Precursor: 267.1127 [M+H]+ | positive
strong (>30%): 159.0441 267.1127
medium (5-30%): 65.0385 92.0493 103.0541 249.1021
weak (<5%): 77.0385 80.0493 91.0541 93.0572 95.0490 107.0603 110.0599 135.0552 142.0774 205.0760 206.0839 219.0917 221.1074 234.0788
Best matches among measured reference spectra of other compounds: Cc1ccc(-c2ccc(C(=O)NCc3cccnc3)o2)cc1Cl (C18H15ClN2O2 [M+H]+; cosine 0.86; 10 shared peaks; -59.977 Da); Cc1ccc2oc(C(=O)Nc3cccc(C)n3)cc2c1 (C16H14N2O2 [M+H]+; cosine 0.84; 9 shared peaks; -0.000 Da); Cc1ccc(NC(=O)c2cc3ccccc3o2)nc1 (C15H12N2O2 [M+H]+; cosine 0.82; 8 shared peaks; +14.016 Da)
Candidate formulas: C16H14N2O2 (-0.4 ppm), C7H16FN6O2P (-0.8 ppm), C13H18ClF3 (+1.9 ppm), C9H14N8S (-3.0 ppm), C11H17F3N2S (-3.9 ppm); 12 CHNOPSFCl formulas within 5 ppm
Formula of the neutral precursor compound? C16H14N2O2
Main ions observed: 249.1021 C16H13N2O+, 221.1074 C15H13N2+, 206.0839 C14H10N2+, 159.0441 C10H7O2+, 103.0541 C8H7+, 93.0572 C6H7N+, 92.0493 C6H6N+
From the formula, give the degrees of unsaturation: 11
Structure, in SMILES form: Cc1cccc2cc(C(=O)NCc3cccnc3)oc12
MS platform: Orbitrap ID-X, MSn scans merged into one pseudo-MS2
Energy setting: stepped or merged NCE 15/20/40/45/60
